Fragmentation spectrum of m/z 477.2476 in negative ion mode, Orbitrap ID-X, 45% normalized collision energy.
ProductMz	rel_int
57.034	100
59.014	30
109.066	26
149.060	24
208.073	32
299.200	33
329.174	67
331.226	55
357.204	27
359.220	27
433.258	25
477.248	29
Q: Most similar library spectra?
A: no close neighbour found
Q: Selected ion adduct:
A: [M-H]-
Q: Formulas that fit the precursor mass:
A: C16H36F2N6O8 (-2.9 ppm), C19H39Cl2F3N6 (-3.5 ppm), C26H38O8 (-3.7 ppm); 85 CHNOPSFCl formulas within 5 ppm
Q: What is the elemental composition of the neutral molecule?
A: C26H38O8
Q: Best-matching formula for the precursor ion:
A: C26H37O8-
Q: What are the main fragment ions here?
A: 359.220 C22H31O4-, 357.204 C22H29O4-, 331.226 C21H31O3-, 329.174 C20H25O4-, 299.200 C20H27O2-, 208.073 C11H12O4-, 59.014 C2H3O2-, 57.034 C3H5O-
Q: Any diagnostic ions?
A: 59.014 = acetate or sugar cross-ring ion
Q: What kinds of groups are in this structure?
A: carboxylic acid; ester; ketone; alcohol; methoxy
Q: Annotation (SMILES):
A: C=C1CC2C(C)(CCC(=O)O)C(C(C)(C)O)CCC2(C)C2(C(=O)OC)C(=O)C(C)(O)C(=O)C12C
